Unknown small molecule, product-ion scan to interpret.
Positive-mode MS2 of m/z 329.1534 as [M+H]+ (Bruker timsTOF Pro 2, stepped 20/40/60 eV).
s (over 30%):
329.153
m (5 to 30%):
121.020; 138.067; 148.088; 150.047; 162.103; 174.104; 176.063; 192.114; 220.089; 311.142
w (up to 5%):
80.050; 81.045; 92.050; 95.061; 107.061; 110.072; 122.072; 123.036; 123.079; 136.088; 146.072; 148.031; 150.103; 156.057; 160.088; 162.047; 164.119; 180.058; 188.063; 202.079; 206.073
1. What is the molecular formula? C16H17FN6O
2. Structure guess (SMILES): N#Cc1cnc(NCC2CCC(c3nc(C4CC4)n[nH]3)O2)c(F)c1
